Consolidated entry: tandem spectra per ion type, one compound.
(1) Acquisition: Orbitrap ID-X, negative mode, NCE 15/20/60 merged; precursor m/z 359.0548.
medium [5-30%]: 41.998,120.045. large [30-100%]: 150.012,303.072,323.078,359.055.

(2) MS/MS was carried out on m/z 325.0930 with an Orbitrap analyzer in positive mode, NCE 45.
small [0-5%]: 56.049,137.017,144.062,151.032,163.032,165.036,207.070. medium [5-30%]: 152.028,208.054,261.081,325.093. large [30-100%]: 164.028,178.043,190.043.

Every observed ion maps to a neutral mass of 324.0854 from 359.0548 as [M+Cl]-, 324.0857 from 325.0930 as [M+H]+.
Formula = C14H14F2N4OS
Fragments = from the [M+H]+ precursor, 261.081 C12H13N4OS+; 190.043 C9H8N3S+; 178.043 C8H8N3S+; 164.028 C7H6N3S+; 152.028 C6H6N3S+
Smiles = O=C(NC1CN(c2ncnc3ccsc23)C1)C1CC(F)(F)C1
